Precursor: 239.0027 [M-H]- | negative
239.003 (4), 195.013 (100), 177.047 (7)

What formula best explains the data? C10H6ClFN2O2
Give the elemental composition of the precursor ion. C10H5ClFN2O2-
What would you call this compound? 3-(3-chloro-4-fluorophenyl)-1H-pyrazole-4-carboxylic acid
Putative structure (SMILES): O=C(O)c1cn[nH]c1-c1ccc(F)c(Cl)c1
Instrument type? Orbitrap ID-X
Which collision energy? NCE 30%
